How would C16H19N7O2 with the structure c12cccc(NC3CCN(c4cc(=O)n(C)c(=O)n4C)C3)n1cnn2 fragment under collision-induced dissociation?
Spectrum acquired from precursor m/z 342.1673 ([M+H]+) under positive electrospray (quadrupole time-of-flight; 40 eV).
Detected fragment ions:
strong (>30%): 187.0986 [C10H11N4+]
medium (5-30%): 118.0414 [C6H4N3+] 118.0662 123.0562 [C6H7N2O+] 145.0573 147.0674 [C7H7N4+] 159.0673 [C8H7N4+] 160.0879 [C9H10N3+] 170.0722 [C10H8N3+] 171.0682 [C9H7N4+] 172.0753 180.0776 [C8H10N3O2+] 185.0836 [C10H9N4+]
weak (<5%): 120.0566 [C6H6N3+] 135.0674 [C6H7N4+] 151.0872 158.0666 285.1464 342.1690 [C16H20N7O2+]
CCS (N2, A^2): 181.6
